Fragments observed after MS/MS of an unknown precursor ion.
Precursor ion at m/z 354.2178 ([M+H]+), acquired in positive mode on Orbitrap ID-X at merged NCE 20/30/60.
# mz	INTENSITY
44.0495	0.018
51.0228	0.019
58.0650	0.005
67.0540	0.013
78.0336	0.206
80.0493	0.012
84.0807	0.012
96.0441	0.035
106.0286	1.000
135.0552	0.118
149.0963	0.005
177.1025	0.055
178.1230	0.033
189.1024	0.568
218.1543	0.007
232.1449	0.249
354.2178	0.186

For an [M+H]+ ion, the uncharged species has mass 354.2178 - 1.0073 = 353.2105 Da.
At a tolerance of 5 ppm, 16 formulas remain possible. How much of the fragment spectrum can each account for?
C21H27N3O2 +0.6 ppm, 100%
C18H28FN3O3 -2.7 ppm, 100%
C19H32NO3P -4.1 ppm, 58%
C20H32ClNO2 -4.6 ppm, 58%
C14H24FN9O +4.9 ppm, 100%
Equal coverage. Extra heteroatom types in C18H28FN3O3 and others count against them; C21H27N3O2 stands (+0.6 ppm, RDBE 10).
Consistent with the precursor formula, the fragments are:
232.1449 C13H18N3O+, loss of C8H10O
189.1024 C11H13N2O+, loss of C10H15NO
178.1230 C11H16NO+, loss of C10H12N2O
177.1025 C10H13N2O+, loss of C11H15NO
135.0552 C7H7N2O+, loss of C14H21NO
106.0286 C6H4NO+, loss of C15H24N2O
96.0441 C5H6NO+, loss of C16H22N2O
78.0336 C5H4N+, loss of C16H24N2O2
Substructure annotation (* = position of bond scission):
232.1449 *CCNC1CCN(C(=O)c2ccncc2)CC1
189.1024 *C1CCN(C(=O)c2ccncc2)CC1
178.1230 *C(*)NCCOc1cc(C)ccc1C
177.1025 *CCN(CC*)C(=O)c1ccncc1
Result: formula C21H27N3O2, SMILES Cc1ccc(C)c(OCCNC2CCN(C(=O)c3ccncc3)CC2)c1
